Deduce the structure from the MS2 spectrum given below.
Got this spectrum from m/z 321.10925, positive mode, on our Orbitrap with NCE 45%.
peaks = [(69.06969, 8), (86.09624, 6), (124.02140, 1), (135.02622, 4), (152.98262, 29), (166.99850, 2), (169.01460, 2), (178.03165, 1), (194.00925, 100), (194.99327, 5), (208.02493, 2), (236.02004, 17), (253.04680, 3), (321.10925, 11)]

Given [M+H]+, one obtains M = 321.10925 - 1.0073 = 320.1020 Da.
Exam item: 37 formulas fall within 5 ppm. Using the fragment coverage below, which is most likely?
C12H17FN2O7 0.0 ppm, 97%
C10H19F3N2O4S +0.7 ppm, 96%
C16H20N2OS2 +0.8 ppm, 99%
The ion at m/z 178.03165 discriminates the candidates: C16H20N2OS2 gives C9H8NOS+, while C12H17FN2O7 offers no subformula.
Of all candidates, C16H20N2OS2 explains the product ions best (+0.8 ppm, RDBE 8).
Interpretation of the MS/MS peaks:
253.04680 C11H13N2OS2+, loss of C5H8
236.02004 C11H10NOS2+, loss of C5H11N
194.00925 C9H8NS2+, loss of C7H13NO
86.09624 C5H12N+, loss of C11H9NOS2
69.06969 C5H9+, loss of C11H12N2OS2
Here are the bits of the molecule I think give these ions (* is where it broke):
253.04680 *NC(=O)CCc1sc(C)nc1-c1cccs1
236.02004 *C(=O)CCc1sc(C)nc1-c1cccs1
194.00925 *Cc1sc(C)nc1-c1cccs1
86.09624 *NC1CCCC1
Hence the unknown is c1(-c2nc(C)sc2CCC(=O)NC2CCCC2)cccs1, corresponding to C16H20N2OS2.
